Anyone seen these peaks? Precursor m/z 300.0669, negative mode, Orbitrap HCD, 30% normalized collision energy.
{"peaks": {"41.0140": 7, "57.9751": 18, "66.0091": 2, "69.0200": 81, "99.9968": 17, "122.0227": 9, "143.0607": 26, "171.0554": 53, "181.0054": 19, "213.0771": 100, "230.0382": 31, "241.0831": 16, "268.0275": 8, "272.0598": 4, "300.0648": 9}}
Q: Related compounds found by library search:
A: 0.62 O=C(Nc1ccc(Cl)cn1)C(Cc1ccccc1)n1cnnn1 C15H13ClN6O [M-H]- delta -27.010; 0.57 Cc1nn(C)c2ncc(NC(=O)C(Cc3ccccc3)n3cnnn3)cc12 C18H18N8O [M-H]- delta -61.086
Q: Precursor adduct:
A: [M-H]-
Q: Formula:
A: C12H11N7OS
Q: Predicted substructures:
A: amide, benzene ring
Q: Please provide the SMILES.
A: c1(NC(=O)C(Cc2ccccc2)n2cnnn2)nncs1
